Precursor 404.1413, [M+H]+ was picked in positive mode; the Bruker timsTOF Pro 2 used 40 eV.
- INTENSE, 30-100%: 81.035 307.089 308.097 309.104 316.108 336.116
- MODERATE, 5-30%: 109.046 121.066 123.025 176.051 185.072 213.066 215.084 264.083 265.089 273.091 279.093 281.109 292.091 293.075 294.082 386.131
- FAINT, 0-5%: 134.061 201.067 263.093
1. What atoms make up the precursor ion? C23H19FN3O3+
2. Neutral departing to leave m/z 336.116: C4H4O
3. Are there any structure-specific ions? 109.046 = fluorobenzyl
4. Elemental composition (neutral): C23H18FN3O3
5. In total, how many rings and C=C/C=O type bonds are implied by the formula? 16
6. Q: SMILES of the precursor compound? Cc1ccc(O)c(-c2n[nH]c3c2C(c2ccccc2F)N(Cc2ccco2)C3=O)c1
7. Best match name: 4-(2-fluorophenyl)-5-[(furan-2-yl)methyl]-3-(2-hydroxy-5-methylphenyl)-1H,4H,5H,6H-pyrrolo[3,4-c]pyrazol-6-one
